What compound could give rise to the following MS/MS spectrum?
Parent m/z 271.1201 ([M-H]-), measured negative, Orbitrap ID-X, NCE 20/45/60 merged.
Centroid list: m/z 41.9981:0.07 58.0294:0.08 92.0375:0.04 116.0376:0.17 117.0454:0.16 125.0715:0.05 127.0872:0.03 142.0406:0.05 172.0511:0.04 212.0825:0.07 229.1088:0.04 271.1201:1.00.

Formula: C14H16N4O2
Smiles: CC(=O)NC1CCN(C(=O)c2ccc3nc[nH]c3c2)C1
